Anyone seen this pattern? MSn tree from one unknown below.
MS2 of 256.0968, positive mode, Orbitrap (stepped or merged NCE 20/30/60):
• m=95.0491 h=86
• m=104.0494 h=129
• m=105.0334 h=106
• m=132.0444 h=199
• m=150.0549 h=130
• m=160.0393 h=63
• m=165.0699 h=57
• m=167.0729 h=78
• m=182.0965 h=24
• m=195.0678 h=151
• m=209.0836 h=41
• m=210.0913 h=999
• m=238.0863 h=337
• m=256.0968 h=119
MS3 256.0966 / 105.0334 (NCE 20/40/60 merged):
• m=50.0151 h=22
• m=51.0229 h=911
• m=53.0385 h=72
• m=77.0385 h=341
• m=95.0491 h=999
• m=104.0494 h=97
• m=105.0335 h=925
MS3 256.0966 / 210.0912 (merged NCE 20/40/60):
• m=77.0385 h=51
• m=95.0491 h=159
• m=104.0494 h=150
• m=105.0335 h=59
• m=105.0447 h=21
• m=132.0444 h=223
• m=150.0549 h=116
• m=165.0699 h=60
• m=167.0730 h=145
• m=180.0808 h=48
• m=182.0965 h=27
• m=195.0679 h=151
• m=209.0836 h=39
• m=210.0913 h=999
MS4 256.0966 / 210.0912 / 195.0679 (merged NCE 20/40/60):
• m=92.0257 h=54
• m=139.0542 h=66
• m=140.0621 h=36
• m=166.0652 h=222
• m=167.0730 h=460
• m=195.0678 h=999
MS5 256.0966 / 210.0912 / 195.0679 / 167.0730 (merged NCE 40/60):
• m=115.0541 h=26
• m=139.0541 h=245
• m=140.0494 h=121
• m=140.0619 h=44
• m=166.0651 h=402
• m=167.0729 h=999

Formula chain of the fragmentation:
C15H14NO3+, minus C8H9NO2 gives C7H5O+
C15H14NO3+, minus CH2O2 gives C14H12NO+, minus CH3 gives C13H9NO+, minus CO gives C12H9N+
Q: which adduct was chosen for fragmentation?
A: [M+H]+
Q: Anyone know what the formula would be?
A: C15H13NO3
Q: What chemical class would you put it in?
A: Benzene and substituted derivatives / Benzophenones
Q: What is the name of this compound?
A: Amfenac
Q: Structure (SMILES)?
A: O=C(O)Cc1cccc(C(=O)c2ccccc2)c1N
